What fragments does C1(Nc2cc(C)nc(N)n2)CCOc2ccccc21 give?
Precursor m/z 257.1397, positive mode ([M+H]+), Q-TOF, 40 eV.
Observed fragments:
77.040 (35) 79.056 (42) 83.061 (85) 103.055 (43) 105.071 (426) 108.056 (208) 125.083 (1000) 133.065 (310)
